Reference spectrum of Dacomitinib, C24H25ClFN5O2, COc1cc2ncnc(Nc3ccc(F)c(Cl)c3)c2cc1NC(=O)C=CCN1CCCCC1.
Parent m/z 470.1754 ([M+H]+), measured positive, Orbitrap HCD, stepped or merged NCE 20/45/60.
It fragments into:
Abundant [> 30 %]: 470.1747; 124.1119; 152.1068; 128.1068; 319.0751; 304.0522; 84.0806
Less abundant [5–30 %]: 215.0813
